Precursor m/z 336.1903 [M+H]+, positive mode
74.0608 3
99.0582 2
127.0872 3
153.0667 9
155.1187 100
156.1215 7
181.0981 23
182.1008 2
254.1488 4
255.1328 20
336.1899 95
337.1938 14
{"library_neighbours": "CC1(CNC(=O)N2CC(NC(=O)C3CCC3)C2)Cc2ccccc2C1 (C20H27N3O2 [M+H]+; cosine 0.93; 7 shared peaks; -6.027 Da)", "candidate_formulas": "C12H26ClN7O2 (-1.9 ppm), C15H24F3N3O2 (+2.9 ppm), C20H27ClFN (+4.2 ppm), C8H21F4N9O (+7.5 ppm), C20H24F3N (-9.1 ppm); 28 CHNOPSFCl formulas within 10 ppm", "formula": "C15H24F3N3O2", "fragments": "181.0981 C9H13N2O2+; 155.1187 C8H15N2O+; 153.0667 C7H9N2O2+", "groups": "amide, urea, trifluoromethyl", "smiles": "CCC(C)C(NC(=O)N1CC(NC(=O)C2CCC2)C1)C(F)(F)F", "instrument": "Bruker timsTOF Pro 2", "collision_energy": "20/40/60 eV combined", "ccs": "179.2"}
